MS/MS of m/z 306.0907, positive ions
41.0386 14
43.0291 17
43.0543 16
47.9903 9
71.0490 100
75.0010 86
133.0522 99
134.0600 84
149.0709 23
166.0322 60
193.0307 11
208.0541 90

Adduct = [M+H]+
Formula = C14H15N3O3S
Precursor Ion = C14H16N3O3S+
Fragments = 208.0541 C9H10N3OS+; 71.0490 C4H7O+; 43.0543 C3H7+; 41.0386 C3H5+
Smiles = COc1ccc(-c2nnc(NC(=O)C3CCCO3)s2)cc1
Instrument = Orbitrap ID-X
Collision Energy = NCE 60%
